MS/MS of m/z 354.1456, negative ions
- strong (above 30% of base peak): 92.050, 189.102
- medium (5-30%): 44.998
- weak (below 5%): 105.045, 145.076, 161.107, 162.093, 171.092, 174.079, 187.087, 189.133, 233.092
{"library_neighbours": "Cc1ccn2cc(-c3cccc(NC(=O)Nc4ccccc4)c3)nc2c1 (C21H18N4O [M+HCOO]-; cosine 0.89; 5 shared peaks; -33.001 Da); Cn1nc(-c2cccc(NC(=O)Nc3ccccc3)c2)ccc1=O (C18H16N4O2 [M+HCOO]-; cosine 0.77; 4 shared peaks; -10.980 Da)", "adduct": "[M+HCOO]-", "candidate_formulas": "C10H20F5N3O2 (-0.6 ppm), C18H19N3O2 (-1.1 ppm), C13H20ClN7 (+1.7 ppm), C12H25Cl2N5 (-4.2 ppm); 14 CHNOPSFCl formulas within 5 ppm", "formula": "C18H19N3O2", "fragments": "92.050 C6H6N-", "smiles": "Cc1ccc(NC(=O)Nc2ccccc2)cc1N1CCCC1=O", "instrument": "Orbitrap ID-X", "collision_energy": "NCE 60"}
